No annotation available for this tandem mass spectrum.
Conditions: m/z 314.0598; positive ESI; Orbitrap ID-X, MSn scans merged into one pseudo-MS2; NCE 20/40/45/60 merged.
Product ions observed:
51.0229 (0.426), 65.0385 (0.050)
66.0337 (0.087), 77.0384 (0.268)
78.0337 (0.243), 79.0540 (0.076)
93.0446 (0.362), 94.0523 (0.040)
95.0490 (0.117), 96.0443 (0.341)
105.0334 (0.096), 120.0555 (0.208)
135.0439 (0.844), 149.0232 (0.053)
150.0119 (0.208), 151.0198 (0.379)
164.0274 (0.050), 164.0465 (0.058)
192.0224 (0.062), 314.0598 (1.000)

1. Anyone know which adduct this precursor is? [M+H]+
2. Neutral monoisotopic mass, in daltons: 313.0521
3. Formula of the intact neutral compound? C15H11N3O3S
4. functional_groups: ketone; thioether; benzene ring; pyridine
5. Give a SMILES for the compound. O=C(CSc1nnc2ccccn12)c1ccc2c(c1)OCO2
